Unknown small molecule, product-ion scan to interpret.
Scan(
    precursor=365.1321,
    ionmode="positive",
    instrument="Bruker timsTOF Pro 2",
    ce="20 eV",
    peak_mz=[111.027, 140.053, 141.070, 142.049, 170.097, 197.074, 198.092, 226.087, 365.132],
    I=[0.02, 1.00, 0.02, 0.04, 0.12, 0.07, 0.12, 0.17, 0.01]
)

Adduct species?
[M+H]+
Chemical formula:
C21H20N2O2S
Q: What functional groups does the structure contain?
amide; benzene ring; thiophene
SMILES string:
O=C(Cc1cccc2ccccc12)NCC(=O)N1CCc2sccc2C1
